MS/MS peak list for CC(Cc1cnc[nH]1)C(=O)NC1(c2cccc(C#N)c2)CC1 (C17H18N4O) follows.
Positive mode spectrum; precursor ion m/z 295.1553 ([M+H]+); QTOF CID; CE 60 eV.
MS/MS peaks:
67.0424 8
69.0455 2
80.0503 6
81.0455 100
82.0659 22
89.0391 4
109.0765 83
115.0546 18
116.0516 11
140.0497 9
Collision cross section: 167.9
